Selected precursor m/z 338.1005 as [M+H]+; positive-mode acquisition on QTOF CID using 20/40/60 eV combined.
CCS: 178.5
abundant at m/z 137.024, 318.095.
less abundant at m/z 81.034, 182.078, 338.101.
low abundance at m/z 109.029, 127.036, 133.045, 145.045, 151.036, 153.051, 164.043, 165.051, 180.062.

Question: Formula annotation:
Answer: C17H14F3NO3
Question: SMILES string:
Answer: c1c(O)ccc(C(=O)N2CCC(F)(c3cc(F)cc(F)c3)C2)c1O
Question: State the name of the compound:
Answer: 4-[3-(3,5-difluorophenyl)-3-fluoropyrrolidine-1-carbonyl]benzene-1,3-diol
